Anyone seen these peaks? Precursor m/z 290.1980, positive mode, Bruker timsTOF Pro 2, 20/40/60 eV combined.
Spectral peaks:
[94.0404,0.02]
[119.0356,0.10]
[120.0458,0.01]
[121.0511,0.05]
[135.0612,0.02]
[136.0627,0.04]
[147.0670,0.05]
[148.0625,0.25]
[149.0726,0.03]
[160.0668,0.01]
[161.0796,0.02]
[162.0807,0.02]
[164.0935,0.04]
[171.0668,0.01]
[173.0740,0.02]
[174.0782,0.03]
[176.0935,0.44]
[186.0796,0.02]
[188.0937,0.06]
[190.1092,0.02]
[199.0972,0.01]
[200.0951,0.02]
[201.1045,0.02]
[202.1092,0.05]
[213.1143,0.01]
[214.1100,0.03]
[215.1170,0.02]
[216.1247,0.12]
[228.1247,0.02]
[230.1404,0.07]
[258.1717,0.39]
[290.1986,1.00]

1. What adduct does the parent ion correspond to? [M+H]+
2. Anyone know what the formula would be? C15H23N5O
3. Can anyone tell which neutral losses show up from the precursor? CH4O (methanol) to 258.1717
4. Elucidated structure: CCn1cnc2c(N3CCC(OC)C(C)(C)C3)ncnc21
